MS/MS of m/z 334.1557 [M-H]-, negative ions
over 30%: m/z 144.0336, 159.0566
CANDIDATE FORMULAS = C20H21N3O2 (-1.2 ppm), C13H21N9S (-3.2 ppm), C19H26ClNO2 (-6.7 ppm), C12H25F4N3OS (-7.4 ppm), C15H27ClFN3S (+9.4 ppm); 35 CHNOPSFCl formulas within 10 ppm
FORMULA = C20H21N3O2
FRAGMENTS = 159.0566 C9H7N2O-, 144.0336 C8H4N2O-
SMILES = Cc1noc(-c2ccc(C(=O)NC(C)CCc3ccccc3)cc2)n1
INSTRUMENT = Bruker timsTOF Pro 2
COLLISION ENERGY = 40 eV
CCS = 203.4
